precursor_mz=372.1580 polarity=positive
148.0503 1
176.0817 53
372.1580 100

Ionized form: [M+H]+. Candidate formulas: C13H23F2N3O7 (+0.9 ppm), C19H22ClN5O (-1.5 ppm), C22H20F3NO (+2.8 ppm); 39 CHNOPSFCl formulas within 5 ppm. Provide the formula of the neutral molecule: C19H22ClN5O. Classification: Organoheterocyclic compounds > Diazinanes > Piperazines. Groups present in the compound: tertiary amine, aniline nitrogen, benzene ring, pyridine, piperazine, aryl chloride. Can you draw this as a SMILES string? O=c1n(CCCN2CCN(c3cccc(Cl)c3)CC2)nc2ccccn12. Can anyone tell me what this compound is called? trazodone. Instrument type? Orbitrap ID-X. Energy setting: NCE 20.
